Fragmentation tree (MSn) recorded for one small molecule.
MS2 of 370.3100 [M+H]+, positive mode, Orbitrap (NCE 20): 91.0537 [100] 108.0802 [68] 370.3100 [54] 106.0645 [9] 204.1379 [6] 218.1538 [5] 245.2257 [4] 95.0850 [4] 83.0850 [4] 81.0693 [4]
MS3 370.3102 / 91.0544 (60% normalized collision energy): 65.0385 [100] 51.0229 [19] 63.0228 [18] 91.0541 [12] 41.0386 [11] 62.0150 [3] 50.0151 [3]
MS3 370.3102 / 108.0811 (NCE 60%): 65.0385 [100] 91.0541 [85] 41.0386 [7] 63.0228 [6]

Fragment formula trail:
C25H40NO+, minus C18H33NO gives C7H7+
C25H40NO+, minus C18H30O gives C7H10N+
1. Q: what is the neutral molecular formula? C25H39NO
2. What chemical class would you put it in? Lipids and lipid-like molecules / Fatty Acyls
3. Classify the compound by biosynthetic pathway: Fatty acids / Fatty amides / N-acyl amines
4. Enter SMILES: CCCCCC=CCC=CCCCCCCCC(=O)NCc1ccccc1
5. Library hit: N-Benzyl Linoleamide
